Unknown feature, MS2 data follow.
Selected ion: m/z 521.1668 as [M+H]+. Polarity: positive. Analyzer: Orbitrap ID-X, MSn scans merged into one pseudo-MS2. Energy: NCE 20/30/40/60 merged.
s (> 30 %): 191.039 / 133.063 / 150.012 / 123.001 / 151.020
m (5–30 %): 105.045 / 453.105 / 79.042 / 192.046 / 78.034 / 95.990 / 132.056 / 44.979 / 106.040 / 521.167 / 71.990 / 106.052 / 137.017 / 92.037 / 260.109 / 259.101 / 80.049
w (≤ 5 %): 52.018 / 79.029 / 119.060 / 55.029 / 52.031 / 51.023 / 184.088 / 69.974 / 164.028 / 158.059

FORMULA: C27H28N4O3S2
SMILES: O=S(C)(=O)c1ccc(-c2ccc(OCc3nnc(SC4CCCC4)n3-c3cccnc3)cc2C)cc1
